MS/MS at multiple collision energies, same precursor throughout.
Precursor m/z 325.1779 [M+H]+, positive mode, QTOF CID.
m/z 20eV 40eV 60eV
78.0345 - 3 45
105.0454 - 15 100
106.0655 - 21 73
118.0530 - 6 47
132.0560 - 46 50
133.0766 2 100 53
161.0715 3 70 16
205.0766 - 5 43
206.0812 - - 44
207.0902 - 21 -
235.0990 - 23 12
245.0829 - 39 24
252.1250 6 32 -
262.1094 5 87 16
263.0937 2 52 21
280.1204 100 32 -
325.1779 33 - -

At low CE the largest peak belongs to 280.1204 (C15H14N5O+); by high CE, 105.0454 (C6H5N2+) is largest.
Major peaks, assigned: 280.1204 C15H14N5O+, 263.0937 C15H11N4O+, 262.1094 C15H12N5+, 252.1250 C14H14N5+, 235.0990 C14H11N4+, 161.0715 C9H9N2O+, 133.0766 C8H9N2+, 132.0560 C7H6N3+. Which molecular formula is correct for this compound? C17H20N6O. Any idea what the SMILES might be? C1CC(c2n[nH]cc2C(=O)N(C)C)CN(c2cccnc2C#N)C1.
